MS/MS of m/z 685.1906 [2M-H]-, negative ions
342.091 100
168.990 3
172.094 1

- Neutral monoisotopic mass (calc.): 343.0987
- Formula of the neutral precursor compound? C16H19ClFNO4
- Precursor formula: C32H37Cl2F2N2O8-
- Instrument: Bruker timsTOF Pro 2
- Energy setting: 20 eV
- Collision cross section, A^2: 257.5
